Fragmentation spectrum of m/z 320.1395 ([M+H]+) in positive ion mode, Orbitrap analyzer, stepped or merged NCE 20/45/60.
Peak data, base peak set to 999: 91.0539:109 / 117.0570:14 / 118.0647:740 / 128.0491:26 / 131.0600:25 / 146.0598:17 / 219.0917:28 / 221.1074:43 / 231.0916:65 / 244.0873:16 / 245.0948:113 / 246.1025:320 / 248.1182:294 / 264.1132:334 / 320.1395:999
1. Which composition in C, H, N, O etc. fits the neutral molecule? C19H17N3O2
2. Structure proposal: CCOC(=O)c1nc(N2CCc3ccccc32)c2ccccc2n1
